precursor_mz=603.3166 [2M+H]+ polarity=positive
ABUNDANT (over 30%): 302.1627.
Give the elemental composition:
C15H19N5O2
MS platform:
Bruker timsTOF Pro 2
CE:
20 eV
CCS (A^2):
234.8
